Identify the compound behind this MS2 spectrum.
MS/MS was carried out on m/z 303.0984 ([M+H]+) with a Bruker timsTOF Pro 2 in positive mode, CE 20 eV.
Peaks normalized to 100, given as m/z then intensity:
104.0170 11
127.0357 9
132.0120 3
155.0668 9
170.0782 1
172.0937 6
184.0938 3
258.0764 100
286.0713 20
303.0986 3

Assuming [M+H]+, what neutral mass results? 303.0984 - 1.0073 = 302.0911 Da.
formula_candidates=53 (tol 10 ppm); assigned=C13H16F2N2O2S; error=+3.5 ppm; rdbe=6
Assign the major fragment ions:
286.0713 C13H14F2NO2S+, loss of ammonia (H3N)
258.0764 C12H14F2NOS+, loss of formamide (or NH3 + CO) (CH3NO)
172.0937 C9H12F2N+, loss of C4H5NO2S
155.0668 C9H9F2+, loss of C4H8N2O2S
127.0357 C7H5F2+, loss of C6H12N2O2S
104.0170 C3H6NOS+, loss of C10H11F2NO
ID: CC(Cc1c(F)cccc1F)NC(=O)CSCC(N)=O  FORMULA: C13H16F2N2O2S
